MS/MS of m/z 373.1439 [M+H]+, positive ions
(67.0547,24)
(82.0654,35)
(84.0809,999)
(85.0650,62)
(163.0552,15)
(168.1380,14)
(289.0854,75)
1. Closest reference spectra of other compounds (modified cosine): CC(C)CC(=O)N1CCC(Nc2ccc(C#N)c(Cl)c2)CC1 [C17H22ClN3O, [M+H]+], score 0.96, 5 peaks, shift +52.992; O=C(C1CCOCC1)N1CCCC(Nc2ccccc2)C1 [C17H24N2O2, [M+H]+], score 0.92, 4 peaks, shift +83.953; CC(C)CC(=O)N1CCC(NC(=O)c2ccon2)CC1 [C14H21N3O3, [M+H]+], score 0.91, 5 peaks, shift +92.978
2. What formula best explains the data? C16H24N2O6S
3. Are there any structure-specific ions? 84.0809 = tetrahydropyridinium (piperidine type)
4. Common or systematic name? methyl 5-{[1-(3-methylbutanoyl)piperidin-4-yl]sulfamoyl}furan-3-carboxylate
5. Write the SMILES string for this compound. C(C)(C)CC(=O)N1CCC(NS(=O)(=O)c2cc(C(=O)OC)co2)CC1
6. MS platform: Bruker timsTOF Pro 2
7. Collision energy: 40 eV
8. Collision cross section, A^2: 190.1
